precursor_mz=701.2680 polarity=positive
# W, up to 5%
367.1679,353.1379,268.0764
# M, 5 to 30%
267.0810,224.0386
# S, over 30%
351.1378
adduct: [2M+H]+
formula: C17H22N2O4S
fragments: 224.0386 C10H10NO3S+
smiles: O=C(c1ccc(S(=O)(=O)NC2CC2)cc1)N1CCOCC1C1CC1
name: N-cyclopropyl-4-(3-cyclopropylmorpholine-4-carbonyl)benzene-1-sulfonamide
instrument: Bruker timsTOF Pro 2
collision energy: 40 eV
ccs: 261.8
